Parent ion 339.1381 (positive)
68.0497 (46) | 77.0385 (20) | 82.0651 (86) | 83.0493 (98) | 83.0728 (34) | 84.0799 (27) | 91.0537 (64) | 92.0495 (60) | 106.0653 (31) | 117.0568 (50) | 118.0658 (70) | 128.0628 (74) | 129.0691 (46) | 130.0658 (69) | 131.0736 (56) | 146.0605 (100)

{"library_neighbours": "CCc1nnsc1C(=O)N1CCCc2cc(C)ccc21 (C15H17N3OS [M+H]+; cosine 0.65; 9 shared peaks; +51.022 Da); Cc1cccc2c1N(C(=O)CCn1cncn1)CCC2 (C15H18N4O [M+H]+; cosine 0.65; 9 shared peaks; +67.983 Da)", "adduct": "[M+H]+", "formula": "C16H22N2O4S", "rdbe": "7", "groups": "amide; alcohol; sulfonamide; benzene ring; piperidine", "name": "N-{3-[(3-hydroxypiperidin-1-yl)sulfonyl]phenyl}cyclobutanecarboxamide", "smiles": "O=C(Nc1cccc(S(=O)(=O)N2CCCC(O)C2)c1)C1CCC1", "instrument": "Bruker timsTOF Pro 2", "collision_energy": "60 eV", "ccs": "178.2"}
